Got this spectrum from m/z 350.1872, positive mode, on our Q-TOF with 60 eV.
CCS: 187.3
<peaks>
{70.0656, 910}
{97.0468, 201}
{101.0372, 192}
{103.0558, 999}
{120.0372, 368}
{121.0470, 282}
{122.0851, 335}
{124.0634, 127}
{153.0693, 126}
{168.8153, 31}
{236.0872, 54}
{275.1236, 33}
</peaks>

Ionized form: [M+H]+. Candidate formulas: C15H29Cl2N5 (-0.2 ppm), C18H24FN3O3 (-0.7 ppm), C13H25ClFN7O (+1.7 ppm), C13H27N5O4S (+4.4 ppm), C10H23N9O5 (-6.6 ppm); 38 CHNOPSFCl formulas within 10 ppm. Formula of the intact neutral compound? C18H24FN3O3. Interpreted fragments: 124.0634 C6H8N2O+; 120.0372 C8H5F+; 101.0372 C8H5+; 97.0468 C6H6F+; 70.0656 C4H8N+. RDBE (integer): 8. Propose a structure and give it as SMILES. COc1cccc(F)c1C(C)NC(=O)N1CCCC1C(=O)NC1CC1.
